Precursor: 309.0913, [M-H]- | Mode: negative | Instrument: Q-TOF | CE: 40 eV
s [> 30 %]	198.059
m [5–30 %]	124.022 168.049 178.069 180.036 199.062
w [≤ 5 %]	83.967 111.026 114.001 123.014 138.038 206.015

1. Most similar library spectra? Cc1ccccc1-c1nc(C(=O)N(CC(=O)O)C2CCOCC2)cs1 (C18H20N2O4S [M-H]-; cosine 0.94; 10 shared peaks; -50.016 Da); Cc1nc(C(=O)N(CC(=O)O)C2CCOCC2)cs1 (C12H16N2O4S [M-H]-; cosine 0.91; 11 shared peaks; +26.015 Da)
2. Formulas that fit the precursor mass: C14H18N2O4S (-0.5 ppm), C11H19FN2O5S (-4.2 ppm), C6H18Cl2F2N8 (-4.4 ppm), C11H19ClF4O3 (+8.7 ppm), C9H16ClFN6O3 (+9.5 ppm); 56 CHNOPSFCl formulas within 10 ppm
3. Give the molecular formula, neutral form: C14H18N2O4S
4. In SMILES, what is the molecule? O=C(O)CN(C(=O)c1csc(C2CC2)n1)C1CCOCC1
